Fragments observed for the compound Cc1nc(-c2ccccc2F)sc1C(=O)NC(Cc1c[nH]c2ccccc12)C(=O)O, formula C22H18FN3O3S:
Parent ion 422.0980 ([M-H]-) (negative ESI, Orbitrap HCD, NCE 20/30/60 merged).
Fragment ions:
+++ [over 30%] | 70.9953 / 185.0705 [C11H9N2O-] / 192.0273 [C10H7FNS-]
++ [5 to 30%] | 41.9979 [CNO-] / 116.0496 [C8H6N-] / 229.0601 [C12H9N2O3-] / 249.0484 / 293.0382 / 422.0957 [C22H17FN3O3S-]
+ [up to 5%] | 100.0031 [C3H2NO3-] / 130.0652 [C9H8N-] / 142.0651 / 157.0759 [C10H9N2-] / 158.0598 / 186.0545 [C11H8NO2-] / 248.0405 / 378.1056 [C21H17FN3OS-]
